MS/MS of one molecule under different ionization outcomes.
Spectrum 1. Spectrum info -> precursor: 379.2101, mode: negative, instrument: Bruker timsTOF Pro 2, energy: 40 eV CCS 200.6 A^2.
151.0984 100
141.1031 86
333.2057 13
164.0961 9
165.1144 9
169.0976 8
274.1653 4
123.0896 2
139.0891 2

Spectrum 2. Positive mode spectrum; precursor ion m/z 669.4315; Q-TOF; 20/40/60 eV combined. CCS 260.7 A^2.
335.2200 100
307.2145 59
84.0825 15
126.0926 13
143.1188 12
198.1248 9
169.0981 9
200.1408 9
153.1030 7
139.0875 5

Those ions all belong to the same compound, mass 334.2119 from 379.2101 as [M+HCOO]-; 334.2121 from 669.4315 as [2M+H]+.
- Neutral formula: C16H26N6O2
- What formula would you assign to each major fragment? from the [2M+H]+ precursor, 335.2200 C16H27N6O2+, 169.0981 C8H13N2O2+, 143.1188 C7H15N2O+, 126.0926 C7H12NO+, 84.0825 C5H10N+
- Please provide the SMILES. CC(=O)NC1CCCN(C(=O)Cn2nnnc2C2CCCCC2)C1
- What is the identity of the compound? N-{1-[2-(5-cyclohexyl-1H-1,2,3,4-tetrazol-1-yl)acetyl]piperidin-3-yl}acetamide
